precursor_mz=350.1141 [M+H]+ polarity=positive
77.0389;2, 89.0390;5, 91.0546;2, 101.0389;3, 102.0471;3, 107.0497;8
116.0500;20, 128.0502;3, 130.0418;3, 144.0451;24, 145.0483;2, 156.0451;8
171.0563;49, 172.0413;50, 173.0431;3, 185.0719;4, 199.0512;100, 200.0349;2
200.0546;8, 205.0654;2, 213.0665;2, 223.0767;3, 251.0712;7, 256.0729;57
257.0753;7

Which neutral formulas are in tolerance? C19H15N3O4 (+1.6 ppm), C14H15F4N3O3 (+5.4 ppm), C11H20ClN7O2S (-5.6 ppm); 87 CHNOPSFCl formulas within 10 ppm
Anyone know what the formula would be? C19H15N3O4
What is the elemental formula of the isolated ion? C19H16N3O4+
Fragment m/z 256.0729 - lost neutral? C6H6O
Canonical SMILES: Cc1nonc1NC(=O)c1oc2ccccc2c1COc1ccccc1
Instrument: Bruker timsTOF Pro 2
Which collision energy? stepped 20/40/60 eV
CCS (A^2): 183.2
